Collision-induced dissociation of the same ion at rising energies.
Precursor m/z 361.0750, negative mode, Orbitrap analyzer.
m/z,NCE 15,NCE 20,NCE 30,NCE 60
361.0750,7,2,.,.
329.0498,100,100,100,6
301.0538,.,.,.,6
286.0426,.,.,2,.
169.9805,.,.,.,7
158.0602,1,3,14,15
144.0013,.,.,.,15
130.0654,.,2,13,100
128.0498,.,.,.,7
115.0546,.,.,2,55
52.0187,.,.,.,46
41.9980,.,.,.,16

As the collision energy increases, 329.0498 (C17H11ClFN2O2-) gives way to 130.0654 (C9H8N-) as the dominant ion.
1. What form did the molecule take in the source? [M-H]-
2. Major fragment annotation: 329.0498 C17H11ClFN2O2-; 158.0602 C10H8NO-; 144.0013 C6H4ClFN-; 130.0654 C9H8N-; 115.0546 C9H7-; 52.0187 C3H2N-; 41.9980 CNO-
3. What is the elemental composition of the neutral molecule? C18H16ClFN2O3
4. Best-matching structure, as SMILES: COC(=O)N1CCc2ccccc2C1C(=O)Nc1ccc(F)c(Cl)c1
